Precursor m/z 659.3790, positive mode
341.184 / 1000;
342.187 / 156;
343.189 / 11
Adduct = [2M+Na]+
Formula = C18H26N2O3
Fragments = 341.184 C18H26N2NaO3+
Instrument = Bruker timsTOF Pro 2
Collision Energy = 20 eV
Ccs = 260.1
